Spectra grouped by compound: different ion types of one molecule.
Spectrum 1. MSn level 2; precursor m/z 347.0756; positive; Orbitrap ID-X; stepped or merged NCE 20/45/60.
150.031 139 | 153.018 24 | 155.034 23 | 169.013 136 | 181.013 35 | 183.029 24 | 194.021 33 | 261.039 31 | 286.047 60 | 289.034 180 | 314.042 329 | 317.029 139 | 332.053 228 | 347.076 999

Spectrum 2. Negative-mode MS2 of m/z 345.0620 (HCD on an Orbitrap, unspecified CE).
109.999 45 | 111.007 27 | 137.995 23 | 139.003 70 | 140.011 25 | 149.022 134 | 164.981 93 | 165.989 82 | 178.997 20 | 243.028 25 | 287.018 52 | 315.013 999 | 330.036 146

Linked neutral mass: 346.0683 from 347.0756 as [M+H]+, 346.0693 from 345.0620 as [M-H]-
formula	C17H14O8
fragments	from the [M-H]- precursor, 330.036 C16H10O8-, 315.013 C15H7O8-, 287.018 C14H7O7-
class	Phenylpropanoids and polyketides > Flavonoids
smiles	c1(O)ccc(O)c(OC)c1-c1cc(=O)c2c(O)cc(O)c(OC)c2o1
name	Ganhuangenin
